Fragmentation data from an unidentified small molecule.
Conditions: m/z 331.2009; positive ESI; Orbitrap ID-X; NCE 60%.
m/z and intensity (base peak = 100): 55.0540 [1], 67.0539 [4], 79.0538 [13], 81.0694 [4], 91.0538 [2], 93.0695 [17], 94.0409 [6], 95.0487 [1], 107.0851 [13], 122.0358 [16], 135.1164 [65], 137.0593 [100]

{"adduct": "[M+H]+", "precursor_ion": "C19H27N2O3+", "formula": "C19H26N2O3", "rdbe": "8", "smiles": "COc1ccc(CNC(=O)NC23CC4CC(CC(C4)C2)C3)cc1O"}
